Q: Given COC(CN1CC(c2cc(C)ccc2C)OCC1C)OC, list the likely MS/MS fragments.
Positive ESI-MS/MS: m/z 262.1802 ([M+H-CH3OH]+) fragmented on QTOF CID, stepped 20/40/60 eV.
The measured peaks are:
moderate [5 to 30%]:
100.0761 [C5H10NO+] / 105.0701 [C8H9+] / 115.0547 [C9H7+] / 116.0622 [C9H8+] / 117.0695 [C9H9+] / 119.0855 [C9H11+] / 128.0626 [C10H8+] / 129.0700 [C10H9+] / 131.0857 [C10H11+] / 144.0835 / 145.1014 [C11H13+] / 156.0825 [C11H10N+] / 157.0894 [C11H11N+] / 172.1127 [C12H14N+]
major [over 30%]:
91.0547 [C7H7+] / 133.1016 [C10H13+] / 163.1121 [C11H15O+] / 230.1545 [C15H20NO+] / 262.1806 [C16H24NO2+]
